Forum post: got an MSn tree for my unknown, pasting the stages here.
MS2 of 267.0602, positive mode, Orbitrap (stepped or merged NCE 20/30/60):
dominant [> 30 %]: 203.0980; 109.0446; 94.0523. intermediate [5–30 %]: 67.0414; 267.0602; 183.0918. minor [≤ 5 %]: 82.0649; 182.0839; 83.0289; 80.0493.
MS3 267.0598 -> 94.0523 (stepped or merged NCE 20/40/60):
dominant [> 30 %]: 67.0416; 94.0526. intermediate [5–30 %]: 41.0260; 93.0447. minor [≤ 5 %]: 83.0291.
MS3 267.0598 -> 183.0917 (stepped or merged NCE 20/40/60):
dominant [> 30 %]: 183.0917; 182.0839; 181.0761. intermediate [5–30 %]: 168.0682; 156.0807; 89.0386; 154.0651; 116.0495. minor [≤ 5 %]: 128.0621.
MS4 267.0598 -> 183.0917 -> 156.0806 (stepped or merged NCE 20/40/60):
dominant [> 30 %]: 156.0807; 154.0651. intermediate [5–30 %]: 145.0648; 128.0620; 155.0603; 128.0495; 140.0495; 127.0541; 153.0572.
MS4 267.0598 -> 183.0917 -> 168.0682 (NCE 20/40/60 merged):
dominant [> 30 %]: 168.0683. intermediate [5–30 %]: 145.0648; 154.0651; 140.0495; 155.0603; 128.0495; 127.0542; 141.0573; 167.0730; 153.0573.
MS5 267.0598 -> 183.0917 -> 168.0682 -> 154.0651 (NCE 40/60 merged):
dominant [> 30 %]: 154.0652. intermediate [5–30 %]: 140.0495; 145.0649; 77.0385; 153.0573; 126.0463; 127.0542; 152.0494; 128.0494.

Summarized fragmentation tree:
C12H12FN2O2S+ -(C7H6FO2S)-> C5H6N2+
Question: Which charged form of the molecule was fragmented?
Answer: [M+H]+
Question: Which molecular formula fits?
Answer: C12H11FN2O2S
Question: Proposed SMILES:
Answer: c1ccncc1NS(=O)(=O)Cc1ccc(F)cc1
